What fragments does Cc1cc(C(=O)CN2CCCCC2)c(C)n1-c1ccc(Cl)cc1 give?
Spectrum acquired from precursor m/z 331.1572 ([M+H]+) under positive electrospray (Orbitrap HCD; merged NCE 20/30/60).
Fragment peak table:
+++ (above 30% of base peak):
98.0962
++ (5-30%):
331.1573 70.0649
+ (below 5%):
55.0541 218.0738
